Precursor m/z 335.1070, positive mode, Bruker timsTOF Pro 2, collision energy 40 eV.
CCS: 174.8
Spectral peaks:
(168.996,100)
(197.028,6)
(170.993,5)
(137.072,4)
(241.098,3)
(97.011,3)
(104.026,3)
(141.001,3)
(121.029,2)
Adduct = [M+H]+
Formula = C16H18N2O4S
Smiles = CCS(=O)(=O)c1ccccc1C(=O)N(C)c1ccc(OC)nc1
